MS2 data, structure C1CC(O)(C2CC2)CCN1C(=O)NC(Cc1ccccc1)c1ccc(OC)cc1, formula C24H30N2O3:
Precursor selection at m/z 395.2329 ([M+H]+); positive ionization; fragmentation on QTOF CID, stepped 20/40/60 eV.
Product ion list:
x = [91.0549, 103.0548, 105.0705, 117.0704, 124.1126, 129.0703, 133.0653, 141.0704, 150.0918, 165.0705, 167.1183, 178.0780, 179.0856, 181.0654, 183.1174, 195.0808, 196.0885, 211.1122, 269.1654, 377.2230];
height = [0.14, 0.07, 0.06, 0.14, 0.03, 0.11, 0.05, 0.06, 0.05, 0.04, 0.16, 0.11, 0.13, 0.04, 0.04, 0.05, 0.10, 1.00, 0.18, 0.16];
